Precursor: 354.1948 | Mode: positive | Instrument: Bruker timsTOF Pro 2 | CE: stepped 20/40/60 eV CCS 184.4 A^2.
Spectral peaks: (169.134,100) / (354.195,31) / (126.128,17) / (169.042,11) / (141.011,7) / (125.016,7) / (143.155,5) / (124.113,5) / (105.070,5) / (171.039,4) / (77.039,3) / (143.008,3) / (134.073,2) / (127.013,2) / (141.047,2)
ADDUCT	[M+H]+
FORMULA	C18H28ClN3O2
GROUPS	tertiary amine; urea; benzene ring; aryl chloride
NAME	3-[(4-chloro-2-ethoxyphenyl)methyl]-1-[(1-methylazepan-3-yl)methyl]urea
SMILES	CCOc1cc(Cl)ccc1CNC(=O)NCC1CCCCN(C)C1
